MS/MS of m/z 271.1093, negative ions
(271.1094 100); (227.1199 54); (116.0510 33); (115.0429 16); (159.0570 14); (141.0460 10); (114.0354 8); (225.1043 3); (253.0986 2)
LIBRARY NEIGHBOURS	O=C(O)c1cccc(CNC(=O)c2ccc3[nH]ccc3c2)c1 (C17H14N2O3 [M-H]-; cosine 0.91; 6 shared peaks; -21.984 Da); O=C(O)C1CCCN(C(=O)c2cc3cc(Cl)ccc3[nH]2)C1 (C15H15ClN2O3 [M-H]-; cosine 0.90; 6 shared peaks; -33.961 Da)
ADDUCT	[M-H]-
FORMULA	C15H16N2O3
FRAGMENTS	227.1199 C14H15N2O-, 159.0570 C9H7N2O-, 141.0460 C9H5N2-, 116.0510 C8H6N-, 115.0429 C8H5N-
SMILES	C1CN(C(=O)c2cccc3cc[nH]c23)CCC1C(=O)O
INSTRUMENT	Bruker timsTOF Pro 2
COLLISION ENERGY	20/40/60 eV combined
CCS	161.5
